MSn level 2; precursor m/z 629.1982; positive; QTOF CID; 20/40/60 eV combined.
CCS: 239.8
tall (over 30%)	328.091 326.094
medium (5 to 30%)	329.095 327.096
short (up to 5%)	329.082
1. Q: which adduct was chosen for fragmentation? [2M+Na]+
2. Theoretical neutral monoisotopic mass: 303.1037
3. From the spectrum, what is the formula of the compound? C14H19ClFNO3
